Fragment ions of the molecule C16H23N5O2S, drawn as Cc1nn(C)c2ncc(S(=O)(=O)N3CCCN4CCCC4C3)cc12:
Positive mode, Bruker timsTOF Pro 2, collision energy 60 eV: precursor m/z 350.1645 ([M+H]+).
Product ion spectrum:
[96.0811,999],[83.0733,159],[146.0718,152],[82.0654,135],[94.0656,129],[84.0808,109],[110.0969,90],[98.0967,70]
Collision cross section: 183.7
